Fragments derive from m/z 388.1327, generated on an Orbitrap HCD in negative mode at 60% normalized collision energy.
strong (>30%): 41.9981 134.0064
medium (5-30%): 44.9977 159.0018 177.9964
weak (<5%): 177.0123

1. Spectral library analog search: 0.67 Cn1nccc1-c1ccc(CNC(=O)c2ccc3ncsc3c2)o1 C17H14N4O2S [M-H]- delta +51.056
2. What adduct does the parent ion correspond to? [M+HCOO]-
3. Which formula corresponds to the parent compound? C18H21N3O2S
4. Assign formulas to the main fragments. 177.0123 C8H5N2OS-; 159.0018 C8H3N2S-; 134.0064 C7H4NS-; 41.9981 CNO-
5. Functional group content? amide; lactam; pyridine; thiophene
6. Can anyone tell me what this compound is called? N-(1-cyclohexyl-5-oxopyrrolidin-3-yl)thieno[3,2-b]pyridine-6-carboxamide
7. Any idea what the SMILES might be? O=C(NC1CC(=O)N(C2CCCCC2)C1)c1cnc2ccsc2c1
